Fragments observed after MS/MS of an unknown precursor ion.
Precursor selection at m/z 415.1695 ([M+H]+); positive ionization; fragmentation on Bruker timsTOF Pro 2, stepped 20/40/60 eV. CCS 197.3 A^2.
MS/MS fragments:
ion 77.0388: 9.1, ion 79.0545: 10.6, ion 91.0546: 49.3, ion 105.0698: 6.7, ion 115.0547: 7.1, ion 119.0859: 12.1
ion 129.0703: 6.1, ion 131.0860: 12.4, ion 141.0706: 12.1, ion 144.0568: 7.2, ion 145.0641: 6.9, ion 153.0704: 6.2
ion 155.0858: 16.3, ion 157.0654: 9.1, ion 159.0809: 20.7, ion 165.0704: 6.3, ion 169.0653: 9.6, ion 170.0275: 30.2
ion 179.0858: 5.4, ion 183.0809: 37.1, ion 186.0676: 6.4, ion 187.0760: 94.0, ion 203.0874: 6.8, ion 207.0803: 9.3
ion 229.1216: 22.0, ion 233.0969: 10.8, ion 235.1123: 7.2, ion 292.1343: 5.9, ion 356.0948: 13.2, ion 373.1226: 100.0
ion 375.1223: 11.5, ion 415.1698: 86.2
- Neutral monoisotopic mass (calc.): 414.1613
- What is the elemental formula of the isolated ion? C22H27N2O4S+
- Which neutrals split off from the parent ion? C3H6 (propene) to 373.1226
- Hallmark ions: 91.0546 = benzyl/tropylium
- Formula: C22H26N2O4S
- Does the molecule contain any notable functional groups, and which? amide; sulfonamide; benzene ring
- Elucidated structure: CC(C)c1ccc2c(c1)C1(CCO2)CC1C(=O)NCc1cccc(S(N)(=O)=O)c1
